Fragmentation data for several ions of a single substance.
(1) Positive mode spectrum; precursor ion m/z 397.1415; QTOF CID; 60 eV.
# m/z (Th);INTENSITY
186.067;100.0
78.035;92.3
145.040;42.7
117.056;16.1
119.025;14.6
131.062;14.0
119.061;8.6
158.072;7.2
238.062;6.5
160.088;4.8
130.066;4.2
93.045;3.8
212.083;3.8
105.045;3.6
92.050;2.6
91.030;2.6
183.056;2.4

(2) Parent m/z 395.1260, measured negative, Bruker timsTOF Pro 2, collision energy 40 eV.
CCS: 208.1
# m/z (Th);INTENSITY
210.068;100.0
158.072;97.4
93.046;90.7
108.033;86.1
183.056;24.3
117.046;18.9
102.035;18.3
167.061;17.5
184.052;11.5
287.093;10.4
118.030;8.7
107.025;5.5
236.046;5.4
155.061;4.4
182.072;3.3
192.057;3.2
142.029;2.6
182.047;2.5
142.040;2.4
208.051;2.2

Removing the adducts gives 396.1342 from 397.1415 as [M+H]+, 396.1333 from 395.1260 as [M-H]-.
Based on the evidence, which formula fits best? C22H16N6O2. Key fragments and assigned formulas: from the [M-H]- precursor, 210.068 C12H8N3O-; 183.056 C11H7N2O-; 158.072 C9H8N3-; 102.035 C7H4N-; 93.046 C5H5N2-. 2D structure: Cc1c(C(=O)Nc2ccc(Oc3cccc(C#N)c3)nc2)cnn1-c1ccccn1.
